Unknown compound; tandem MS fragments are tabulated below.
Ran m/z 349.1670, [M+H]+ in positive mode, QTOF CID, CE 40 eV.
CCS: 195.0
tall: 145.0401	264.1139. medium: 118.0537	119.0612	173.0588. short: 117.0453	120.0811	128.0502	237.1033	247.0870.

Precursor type [M+H]+; M(neutral) = 349.1670 - 1.0073 = 348.1597 Da.
Mass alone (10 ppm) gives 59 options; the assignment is C20H20N4O2, error +3.2 ppm, RDBE 13.
The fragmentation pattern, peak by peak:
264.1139 C16H14N3O+, loss of C4H7NO
247.0870 C16H11N2O+, loss of C4H10N2O
145.0401 C8H5N2O+, loss of C12H16N2O
119.0612 C7H7N2+, loss of C13H14N2O2
118.0537 C7H6N2+, loss of C13H15N2O2
Each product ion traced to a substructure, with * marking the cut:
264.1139 *C(Cc1ccccc1)NC(=O)c1c[nH]c2ncccc12
145.0401 *C(=O)c1c[nH]c2ncccc12
119.0612 *c1c[nH]c2ncccc12
118.0537 *c1c[nH]c2ncccc12
The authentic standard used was N-cyclopropyl-3-phenyl-2-({1H-pyrrolo[2,3-b]pyridin-3-yl}formamido)propanamide, C20H20N4O2, SMILES O=C(NC(Cc1ccccc1)C(=O)NC1CC1)c1c[nH]c2ncccc12.
Stereoisomers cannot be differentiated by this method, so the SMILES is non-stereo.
